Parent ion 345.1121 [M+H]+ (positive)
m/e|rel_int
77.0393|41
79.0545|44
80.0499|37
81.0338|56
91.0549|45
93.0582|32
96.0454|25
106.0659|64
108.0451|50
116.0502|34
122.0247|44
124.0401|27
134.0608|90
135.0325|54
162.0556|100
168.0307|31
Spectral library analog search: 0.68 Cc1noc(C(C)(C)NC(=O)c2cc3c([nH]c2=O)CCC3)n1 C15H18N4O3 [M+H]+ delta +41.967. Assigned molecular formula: C14H20N2O6S. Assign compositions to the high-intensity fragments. 162.0556 C9H8NO2+; 134.0608 C8H8NO+; 106.0659 C7H8N+. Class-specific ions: 77.0393 = phenyl. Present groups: carboxylic acid, amide, sulfonamide, benzene ring. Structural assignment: N(C(=O)C(C)C(=O)O)c1cc(S(=O)(=O)N(C)C)ccc1OCC. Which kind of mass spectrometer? Bruker timsTOF Pro 2. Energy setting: 60 eV. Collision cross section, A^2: 179.2.
